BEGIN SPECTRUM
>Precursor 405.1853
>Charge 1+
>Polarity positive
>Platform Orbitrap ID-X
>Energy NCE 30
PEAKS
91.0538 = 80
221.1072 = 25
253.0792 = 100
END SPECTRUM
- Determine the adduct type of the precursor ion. [M+H]+
- Exact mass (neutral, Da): 404.1783
- Formulas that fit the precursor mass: C22H24N6S (-0.7 ppm), C10H24F3N10O2P (+1.7 ppm), C11H26F2N8O4S (+3.6 ppm), C13H24F4N6O4 (-3.7 ppm), C19H30FO6P (+4.0 ppm); 67 CHNOPSFCl formulas within 5 ppm
- Elemental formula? C22H24N6S
- Determine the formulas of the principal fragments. 253.0792 C15H13N2S+; 221.1072 C15H13N2+; 91.0538 C7H7+
- Top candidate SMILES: c1ccc(Cn2c(CSc3nnnn3C3CCCCC3)nc3ccccc32)cc1
